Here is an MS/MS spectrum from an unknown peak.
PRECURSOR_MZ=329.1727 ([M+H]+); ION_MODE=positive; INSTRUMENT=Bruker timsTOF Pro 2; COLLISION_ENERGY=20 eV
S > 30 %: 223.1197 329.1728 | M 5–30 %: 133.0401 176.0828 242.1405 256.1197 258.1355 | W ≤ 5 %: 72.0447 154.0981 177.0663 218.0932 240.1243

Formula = C16H20N6O2
Smiles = CCCc1n[nH]c(C2CN(C(=O)c3cc(C#N)cn3C)CCO2)n1
